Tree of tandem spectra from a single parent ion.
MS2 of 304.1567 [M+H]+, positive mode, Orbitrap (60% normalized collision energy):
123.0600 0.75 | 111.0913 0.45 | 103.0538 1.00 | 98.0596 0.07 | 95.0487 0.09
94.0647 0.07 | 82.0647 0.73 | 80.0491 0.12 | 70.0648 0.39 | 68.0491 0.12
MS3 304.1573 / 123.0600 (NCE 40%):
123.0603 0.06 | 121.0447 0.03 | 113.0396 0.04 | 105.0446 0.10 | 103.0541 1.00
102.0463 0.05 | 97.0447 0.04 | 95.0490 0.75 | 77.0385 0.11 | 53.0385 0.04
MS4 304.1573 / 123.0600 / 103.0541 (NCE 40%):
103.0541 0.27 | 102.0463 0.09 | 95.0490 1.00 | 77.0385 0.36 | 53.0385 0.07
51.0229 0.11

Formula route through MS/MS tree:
C15H19FN5O+, minus C7H11N5O gives C8H8F+, minus FH gives C8H7+
Question: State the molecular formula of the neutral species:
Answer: C15H18FN5O
Question: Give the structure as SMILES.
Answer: CC(NC(=O)C1CCNc2c1nnn2C)c1ccc(F)cc1
